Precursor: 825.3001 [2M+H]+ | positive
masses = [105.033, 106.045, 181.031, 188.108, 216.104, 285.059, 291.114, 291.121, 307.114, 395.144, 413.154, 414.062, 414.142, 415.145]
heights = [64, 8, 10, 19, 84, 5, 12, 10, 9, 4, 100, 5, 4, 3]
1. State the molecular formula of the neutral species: C22H24N2O4S
2. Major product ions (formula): 291.114 C18H15N2O2+, 188.108 C12H14NO+, 181.031 C9H9O2S+, 105.033 C7H5O+
3. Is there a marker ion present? 105.033 = benzoyl
4. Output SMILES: O=C(NCc1ccc2c(c1)CCS2(=O)=O)C1CCCN(C(=O)c2ccccc2)C1
5. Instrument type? Bruker timsTOF Pro 2
6. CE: 60 eV
7. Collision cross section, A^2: 260.0
